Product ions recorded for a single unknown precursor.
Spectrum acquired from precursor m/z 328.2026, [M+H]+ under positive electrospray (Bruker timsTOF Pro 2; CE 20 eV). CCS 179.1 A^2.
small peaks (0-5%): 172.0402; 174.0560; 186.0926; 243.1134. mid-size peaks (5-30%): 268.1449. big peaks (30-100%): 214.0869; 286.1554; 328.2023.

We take [M+H]+, so the intact neutral weighs 328.2026 - 1.0073 = 327.1953 Da.
Taking C19H25N3O2 from the 27 candidates at 10 ppm (+2.0 ppm error, RDBE 9).
How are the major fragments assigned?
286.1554 C16H20N3O2+, loss of propene (C3H6)
268.1449 C16H18N3O+, loss of C3H8O
214.0869 C13H12NO2+, loss of C6H14N2
174.0560 C10H8NO2+, loss of C9H18N2
172.0402 C10H6NO2+, loss of C9H20N2
Parts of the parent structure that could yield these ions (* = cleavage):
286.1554 *Oc1nc2ccccc2cc1C(=O)N1CCC(CNC)C1
268.1449 *c1nc2ccccc2cc1C(=O)N1CCC(CNC)C1
214.0869 *C(=O)c1cc2ccccc2nc1OCCC
174.0560 *Oc1nc2ccccc2cc1C(*)=O
The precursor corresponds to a C19H25N3O2 species with structure CCCOc1nc2ccccc2cc1C(=O)N1CCC(CNC)C1.
